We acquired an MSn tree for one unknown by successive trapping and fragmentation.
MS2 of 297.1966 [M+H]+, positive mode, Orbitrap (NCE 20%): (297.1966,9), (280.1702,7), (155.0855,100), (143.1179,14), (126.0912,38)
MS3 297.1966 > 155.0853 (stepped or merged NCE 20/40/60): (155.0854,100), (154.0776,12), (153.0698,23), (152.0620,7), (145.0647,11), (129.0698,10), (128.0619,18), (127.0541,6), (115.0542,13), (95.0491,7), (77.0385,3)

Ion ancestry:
C19H25N2O+ -(C7H14N2O)-> C12H11+
Question: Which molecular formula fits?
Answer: C19H24N2O
Question: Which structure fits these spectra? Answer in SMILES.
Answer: CC(NC(=O)C1CCCC1CN)c1cccc2ccccc12
